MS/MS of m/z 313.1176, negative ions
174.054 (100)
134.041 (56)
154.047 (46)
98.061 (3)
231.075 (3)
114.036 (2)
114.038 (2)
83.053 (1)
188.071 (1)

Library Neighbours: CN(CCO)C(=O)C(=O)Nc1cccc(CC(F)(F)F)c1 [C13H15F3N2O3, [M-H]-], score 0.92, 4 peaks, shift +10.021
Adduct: [M-H]-
Formula: C15H17F3N2O2
Precursor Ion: C15H16F3N2O2-
Name: 2-(2-oxopiperidin-1-yl)-N-[3-(2,2,2-trifluoroethyl)phenyl]acetamide
Smiles: O=C(CN1CCCCC1=O)Nc1cccc(CC(F)(F)F)c1
Instrument: Bruker timsTOF Pro 2
Collision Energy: 60 eV
Ccs: 175.4
